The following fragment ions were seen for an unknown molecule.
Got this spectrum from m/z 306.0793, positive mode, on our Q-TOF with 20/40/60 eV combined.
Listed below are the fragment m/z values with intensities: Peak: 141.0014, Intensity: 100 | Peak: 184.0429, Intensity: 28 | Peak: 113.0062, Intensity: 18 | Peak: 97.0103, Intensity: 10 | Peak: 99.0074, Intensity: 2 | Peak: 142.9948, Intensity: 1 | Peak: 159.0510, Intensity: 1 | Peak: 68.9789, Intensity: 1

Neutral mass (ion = [M+H-CH3OH]+): 306.0793 + 31.0189 = 337.0982 Da.
Mass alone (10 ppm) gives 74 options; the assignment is C16H19NO5S, error -0.5 ppm, RDBE 8.
Main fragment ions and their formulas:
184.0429 C8H10NO2S+, loss of C7H6O2
141.0014 C6H5O2S+, loss of C9H11NO2
113.0062 C5H5OS+, loss of C10H11NO3
97.0103 C5H5S+, loss of C10H11NO4
Suggested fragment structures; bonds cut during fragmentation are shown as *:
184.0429 *CCN(*)Cc1ccc(C(=O)O)s1
141.0014 *Cc1ccc(C(=O)O)s1
113.0062 *C(=O)c1ccc(*)s1
97.0103 *Cc1ccc(*)s1
The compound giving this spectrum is 5-({3-[5-(methoxymethyl)furan-2-yl]morpholin-4-yl}methyl)thiophene-2-carboxylic acid, C16H19NO5S, SMILES COCc1ccc(C2COCCN2Cc2ccc(C(=O)O)s2)o1.
